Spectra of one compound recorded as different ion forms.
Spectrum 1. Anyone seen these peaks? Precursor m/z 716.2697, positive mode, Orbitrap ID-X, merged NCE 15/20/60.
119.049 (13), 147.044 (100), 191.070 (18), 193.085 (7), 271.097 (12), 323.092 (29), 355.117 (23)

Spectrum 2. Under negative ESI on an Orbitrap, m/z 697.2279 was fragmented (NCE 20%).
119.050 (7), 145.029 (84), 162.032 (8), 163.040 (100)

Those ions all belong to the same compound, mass 698.2359 from 716.2697 as [M+NH4]+; 698.2352 from 697.2279 as [M-H]-.
Q: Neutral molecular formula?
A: C39H38O12
Q: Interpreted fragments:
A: from the [M+NH4]+ precursor, 355.117 C20H19O6+, 323.092 C19H15O5+, 191.070 C11H11O3+, 147.044 C9H7O2+, 119.049 C8H7O+
Q: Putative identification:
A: Dadahol A
Q: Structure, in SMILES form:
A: C(O)(c1ccc(O)c(OC)c1)C(COC(=O)C=Cc1ccc(O)cc1)Oc1c(OC)cc(C=CCOC(=O)C=Cc2ccc(O)cc2)cc1OC
